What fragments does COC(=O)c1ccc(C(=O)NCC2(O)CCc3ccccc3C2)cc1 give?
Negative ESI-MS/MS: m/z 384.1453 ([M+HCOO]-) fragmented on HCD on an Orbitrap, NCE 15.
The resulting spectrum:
++ 5-30%:
44.9978,320.1293
+++ above 30% of base peak:
338.1401
